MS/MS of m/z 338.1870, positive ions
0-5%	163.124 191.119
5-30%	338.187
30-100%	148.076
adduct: [M+H]+
formula: C20H23N3O2
groups: amide; secondary amine; benzene ring; pyridine; piperidine
smiles: O=C(C1NCCOc2ccccc21)N1CCC(c2ccncc2)CC1
instrument: Bruker timsTOF Pro 2
collision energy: 20 eV
ccs: 180.1
